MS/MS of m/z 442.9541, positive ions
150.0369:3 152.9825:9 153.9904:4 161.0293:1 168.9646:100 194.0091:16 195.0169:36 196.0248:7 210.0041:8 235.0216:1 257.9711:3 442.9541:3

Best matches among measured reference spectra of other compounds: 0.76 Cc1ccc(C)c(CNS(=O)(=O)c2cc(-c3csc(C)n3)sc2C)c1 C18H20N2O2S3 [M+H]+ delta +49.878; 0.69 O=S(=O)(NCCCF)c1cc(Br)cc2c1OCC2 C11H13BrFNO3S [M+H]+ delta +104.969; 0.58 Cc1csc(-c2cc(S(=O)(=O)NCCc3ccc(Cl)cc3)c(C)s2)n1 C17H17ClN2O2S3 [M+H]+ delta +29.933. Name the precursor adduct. [M+H]+. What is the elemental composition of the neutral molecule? C16H15BrN2O2S3. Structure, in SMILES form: Cc1nc(-c2cc(S(=O)(=O)NCc3ccc(Br)cc3)c(C)s2)cs1. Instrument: Orbitrap ID-X. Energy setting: 45% (normalized).
